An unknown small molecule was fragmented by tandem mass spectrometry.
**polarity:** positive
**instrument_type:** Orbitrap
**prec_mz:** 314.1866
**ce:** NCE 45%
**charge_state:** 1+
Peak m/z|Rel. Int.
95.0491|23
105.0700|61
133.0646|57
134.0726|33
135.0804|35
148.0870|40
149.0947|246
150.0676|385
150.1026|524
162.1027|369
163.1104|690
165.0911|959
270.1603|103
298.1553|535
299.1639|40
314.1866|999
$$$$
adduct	[M+H]+
formula	C18H23N3O2
smiles	COc1ccc(CCNc2nc(C)nc3c2CCC3)cc1OC
